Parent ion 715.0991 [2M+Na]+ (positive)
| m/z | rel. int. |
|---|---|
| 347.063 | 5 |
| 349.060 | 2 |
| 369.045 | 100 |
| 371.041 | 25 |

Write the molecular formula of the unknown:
C17H15ClN2O2S
Best-matching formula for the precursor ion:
C34H30Cl2N4NaO4S2+
Instrument:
Bruker timsTOF Pro 2
Which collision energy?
20 eV
CCS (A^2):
249.9
